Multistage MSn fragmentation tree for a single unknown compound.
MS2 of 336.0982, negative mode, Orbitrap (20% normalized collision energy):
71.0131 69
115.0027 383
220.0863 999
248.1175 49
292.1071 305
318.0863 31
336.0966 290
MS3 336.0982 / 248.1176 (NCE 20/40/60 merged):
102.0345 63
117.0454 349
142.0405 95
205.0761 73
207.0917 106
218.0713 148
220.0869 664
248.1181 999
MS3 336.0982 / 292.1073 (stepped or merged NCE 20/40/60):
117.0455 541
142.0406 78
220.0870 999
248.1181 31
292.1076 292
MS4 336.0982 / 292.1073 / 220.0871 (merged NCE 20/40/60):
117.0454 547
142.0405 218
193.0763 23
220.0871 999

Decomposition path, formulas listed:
C18H14N3O4-, minus C2O4 gives C16H14N3-
C18H14N3O4-, minus CO2 gives C17H14N3O2-, minus C3H4O2 gives C14H10N3-
Adduct	[M-H]-
Formula	C18H15N3O4
Smiles	O=C(O)CC(Nc1nc(-c2ccccc2)nc2ccccc12)C(=O)O
